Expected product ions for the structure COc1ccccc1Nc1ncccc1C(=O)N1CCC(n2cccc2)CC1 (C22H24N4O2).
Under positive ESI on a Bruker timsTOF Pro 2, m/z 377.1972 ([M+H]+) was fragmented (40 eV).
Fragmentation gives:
184.0637 (8, C11H8N2O+), 212.0587 (100, C12H8N2O2+), 227.0824 (66, C13H11N2O2+)
CCS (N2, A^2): 194.2
